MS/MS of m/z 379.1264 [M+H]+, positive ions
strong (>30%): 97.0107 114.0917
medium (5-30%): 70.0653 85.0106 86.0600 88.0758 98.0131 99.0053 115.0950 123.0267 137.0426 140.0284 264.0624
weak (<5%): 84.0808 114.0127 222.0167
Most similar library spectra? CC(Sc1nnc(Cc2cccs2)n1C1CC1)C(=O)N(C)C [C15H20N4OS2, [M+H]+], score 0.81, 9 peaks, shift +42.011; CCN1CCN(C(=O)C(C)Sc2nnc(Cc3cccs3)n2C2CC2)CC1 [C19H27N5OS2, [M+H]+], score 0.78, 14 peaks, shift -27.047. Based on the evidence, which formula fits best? C17H22N4O2S2. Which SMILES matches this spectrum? CC(Sc1nnc(Cc2cccs2)n1C1CC1)C(=O)N1CCOCC1. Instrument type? Bruker timsTOF Pro 2. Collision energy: 60 eV. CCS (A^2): 188.1.
